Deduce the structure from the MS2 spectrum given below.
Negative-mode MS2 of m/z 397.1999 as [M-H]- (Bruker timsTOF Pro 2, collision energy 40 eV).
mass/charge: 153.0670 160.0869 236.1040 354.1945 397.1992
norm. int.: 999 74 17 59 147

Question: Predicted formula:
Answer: C20H26N6O3
Question: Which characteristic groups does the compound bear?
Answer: amide; imide; urea; pyridine; pyrazole
Question: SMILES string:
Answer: CC(C)n1ncc2cc(C(=O)NCCCN3C(=O)NC4(CCCC4)C3=O)cnc21
